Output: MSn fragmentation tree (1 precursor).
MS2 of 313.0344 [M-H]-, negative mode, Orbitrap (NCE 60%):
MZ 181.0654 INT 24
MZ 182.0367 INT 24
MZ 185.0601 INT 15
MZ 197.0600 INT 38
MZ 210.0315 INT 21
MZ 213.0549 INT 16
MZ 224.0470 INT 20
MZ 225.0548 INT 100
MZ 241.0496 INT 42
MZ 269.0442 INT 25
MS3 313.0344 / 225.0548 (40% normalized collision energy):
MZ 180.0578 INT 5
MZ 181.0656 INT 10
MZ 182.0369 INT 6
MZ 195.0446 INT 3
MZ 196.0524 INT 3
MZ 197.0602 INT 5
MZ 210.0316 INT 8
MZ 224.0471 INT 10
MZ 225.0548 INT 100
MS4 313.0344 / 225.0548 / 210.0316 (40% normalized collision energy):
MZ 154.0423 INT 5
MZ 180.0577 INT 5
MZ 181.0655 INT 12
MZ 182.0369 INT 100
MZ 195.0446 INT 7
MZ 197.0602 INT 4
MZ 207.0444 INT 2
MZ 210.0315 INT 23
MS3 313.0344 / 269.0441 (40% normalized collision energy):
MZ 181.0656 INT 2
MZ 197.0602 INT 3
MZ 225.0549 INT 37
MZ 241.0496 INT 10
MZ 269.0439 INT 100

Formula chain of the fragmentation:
C16H9O7-, minus C2O4 gives C14H9O3-, minus CH3 gives C13H6O3-
C16H9O7-, minus CO2 gives C15H9O5-
MolecularFormula: C16H10O7. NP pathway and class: Polyketides; Polycyclic aromatic polyketides; Anthraquinones and anthrones. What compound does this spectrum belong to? Endocrocin. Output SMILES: Cc1cc2c(c(O)c1C(=O)O)C(=O)c1c(O)cc(O)cc1C2=O.
